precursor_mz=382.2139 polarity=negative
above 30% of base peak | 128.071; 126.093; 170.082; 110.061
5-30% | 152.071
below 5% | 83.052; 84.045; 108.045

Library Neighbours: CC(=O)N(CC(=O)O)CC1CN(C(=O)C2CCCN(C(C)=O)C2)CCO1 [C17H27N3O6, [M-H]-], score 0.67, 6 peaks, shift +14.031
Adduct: [M-H]-
Neutral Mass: 383.2209
Candidate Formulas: C22H29N3O3 (+0.7 ppm), C15H29N9OS (-1.0 ppm), C12H30FN9O2S (-4.0 ppm), C22H32ClF2N (+5.3 ppm), C13H34N7O2PS (-5.4 ppm); 47 CHNOPSFCl formulas within 10 ppm
Formula: C22H29N3O3
Precursor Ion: C22H28N3O3-
Rdbe: 10
Smiles: c1cc2[nH]cc(CCC(=O)N3CC(C)C(C(=O)N4CCOCC4)C3)c2cc1C
Name: rac-3-(5-methyl-1H-indol-3-yl)-1-[(3R,4R)-3-methyl-4-(morpholine-4-carbonyl)pyrrolidin-1-yl]propan-1-one
Instrument: Bruker timsTOF Pro 2
Collision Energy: 60 eV
Ccs: 185.1
